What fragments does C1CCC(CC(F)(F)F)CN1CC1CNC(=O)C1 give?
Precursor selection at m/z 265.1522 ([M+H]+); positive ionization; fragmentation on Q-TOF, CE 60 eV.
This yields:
s [above 30% of base peak]: [73.046, 97.046, 98.061, 109.045, 117.052, 180.099]
m [5-30%]: [77.021, 80.050, 81.034, 82.066, 103.036, 111.061, 123.042, 138.053, 166.084, 168.100]
